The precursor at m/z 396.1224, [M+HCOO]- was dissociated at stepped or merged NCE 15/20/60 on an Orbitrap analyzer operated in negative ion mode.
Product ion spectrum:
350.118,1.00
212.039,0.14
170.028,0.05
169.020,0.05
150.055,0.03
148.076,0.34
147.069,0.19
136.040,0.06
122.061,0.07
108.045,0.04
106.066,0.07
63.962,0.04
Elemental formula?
C16H21N3O4S
Neutral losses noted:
CH2O2 (formic acid from the adduct) to 350.118
Suggested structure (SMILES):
N1(S(=O)(=O)c2ccc(C)c(NC(C)=O)c2)CCN(C2CC2)C(=O)C1
